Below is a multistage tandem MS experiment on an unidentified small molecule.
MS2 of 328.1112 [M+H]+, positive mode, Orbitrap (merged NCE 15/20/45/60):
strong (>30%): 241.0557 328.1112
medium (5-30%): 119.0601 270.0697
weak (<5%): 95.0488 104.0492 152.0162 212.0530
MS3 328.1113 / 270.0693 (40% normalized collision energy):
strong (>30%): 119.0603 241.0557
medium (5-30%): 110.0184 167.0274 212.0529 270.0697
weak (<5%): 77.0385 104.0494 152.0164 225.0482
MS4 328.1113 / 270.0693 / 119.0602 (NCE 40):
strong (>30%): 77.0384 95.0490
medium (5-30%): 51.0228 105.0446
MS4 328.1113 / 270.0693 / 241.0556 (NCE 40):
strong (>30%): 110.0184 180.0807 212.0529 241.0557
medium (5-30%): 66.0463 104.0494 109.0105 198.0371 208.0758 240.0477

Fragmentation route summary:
C17H18N3O2S+, minus C3H6O gives C14H12N3OS+, minus HN2 gives C14H11NOS+
1. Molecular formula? C17H17N3O2S
2. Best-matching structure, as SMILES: CC1(C)Cc2c(sc3nc(-c4ccccc4)n(N)c(=O)c23)CO1
3. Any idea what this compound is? 3-amino-6,6-dimethyl-2-phenyl-3,5,6,8-tetrahydro-4H-pyrano[4',3':4,5]thieno[2,3-d]pyrimidin-4-one
